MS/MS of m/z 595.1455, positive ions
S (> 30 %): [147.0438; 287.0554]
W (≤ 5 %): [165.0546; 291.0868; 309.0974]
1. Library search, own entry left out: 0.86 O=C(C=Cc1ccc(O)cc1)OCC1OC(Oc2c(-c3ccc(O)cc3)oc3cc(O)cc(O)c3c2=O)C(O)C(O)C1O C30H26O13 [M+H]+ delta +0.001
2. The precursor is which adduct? [M+H]+
3. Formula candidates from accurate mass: C33H24F5O3P (-0.2 ppm), C30H26O13 (+1.5 ppm), C22H28Cl2F3N8O2P (-3.3 ppm), C27H30O13S (-4.2 ppm), C17H34ClF3N4O9S2 (-4.3 ppm); 476 CHNOPSFCl formulas within 5 ppm
4. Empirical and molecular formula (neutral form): C30H26O13
5. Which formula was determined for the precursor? C30H27O13+
6. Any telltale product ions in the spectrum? 147.0438 = coumaroyl acylium
7. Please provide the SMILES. O=C(C=Cc1ccc(O)cc1)OCC1OC(Oc2ccc3c(=O)cc(-c4ccc(O)c(O)c4)oc3c2O)C(O)C(O)C1O
8. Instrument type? Orbitrap ID-X
9. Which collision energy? 20% (normalized)
